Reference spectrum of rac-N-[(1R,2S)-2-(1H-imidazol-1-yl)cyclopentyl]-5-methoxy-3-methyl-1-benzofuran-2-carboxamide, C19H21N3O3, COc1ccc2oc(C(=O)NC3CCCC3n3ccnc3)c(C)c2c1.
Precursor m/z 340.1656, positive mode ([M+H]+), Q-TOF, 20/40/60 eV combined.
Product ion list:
pk 69.0456 0.058 / pk 77.0394 0.024 / pk 90.0471 0.047 / pk 103.0547 0.032 / pk 118.0418 0.087 /
pk 133.0652 0.275 / pk 189.0552 1.000 / pk 272.1290 0.068 / pk 340.1665 0.582
